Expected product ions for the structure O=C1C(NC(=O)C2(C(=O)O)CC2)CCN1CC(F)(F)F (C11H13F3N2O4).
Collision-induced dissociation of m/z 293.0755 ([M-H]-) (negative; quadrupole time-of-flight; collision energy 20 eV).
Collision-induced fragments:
Abundant [> 30 %]: 249.086 [C10H12F3N2O2-] / 293.076 [C11H12F3N2O4-]
Less abundant [5–30 %]: 189.067 [C10H9N2O2-] / 209.074 [C10H10FN2O2-] / 229.080 [C10H11F2N2O2-]
Low abundance [≤ 5 %]: 110.061 [C6H8NO-] / 138.056 [C7H8NO2-]
